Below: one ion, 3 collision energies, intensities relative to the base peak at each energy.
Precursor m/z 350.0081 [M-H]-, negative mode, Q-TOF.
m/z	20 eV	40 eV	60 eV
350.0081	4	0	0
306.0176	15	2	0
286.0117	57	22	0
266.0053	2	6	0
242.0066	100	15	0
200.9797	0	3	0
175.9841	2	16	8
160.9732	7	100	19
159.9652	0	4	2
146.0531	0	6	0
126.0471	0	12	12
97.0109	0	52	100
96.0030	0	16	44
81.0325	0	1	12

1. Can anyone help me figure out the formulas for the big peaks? 306.0176 C10H10F2N3O2S2-, 286.0117 C10H9FN3O2S2-, 242.0066 C8H8N3O2S2-, 175.9841 C5H6NO2S2-, 160.9732 C5H5O2S2-, 126.0471 C5H5FN3-
2. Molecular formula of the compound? C11H11F2N3O4S2
3. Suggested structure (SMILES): Cc1sc(C(=O)O)cc1S(=O)(=O)Nc1ccn(CC(F)F)n1
